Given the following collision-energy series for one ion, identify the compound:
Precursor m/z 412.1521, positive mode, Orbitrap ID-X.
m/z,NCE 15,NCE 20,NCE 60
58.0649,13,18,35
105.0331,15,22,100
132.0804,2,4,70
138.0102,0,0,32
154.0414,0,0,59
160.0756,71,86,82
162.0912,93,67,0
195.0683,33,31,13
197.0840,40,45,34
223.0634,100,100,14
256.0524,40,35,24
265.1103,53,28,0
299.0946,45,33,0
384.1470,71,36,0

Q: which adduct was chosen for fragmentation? [M+H]+
Which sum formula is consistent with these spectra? C21H22ClN5O2
Candidate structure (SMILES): CCC(C(=O)N1CCN(c2cccc(Cl)c2)CC1)n1nnc2ccccc2c1=O
Any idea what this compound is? 3-(1-{[4-(3-chlorophenyl)-1-piperazinyl]carbonyl}propyl)-1,2,3-benzotriazin-4(3H)-one
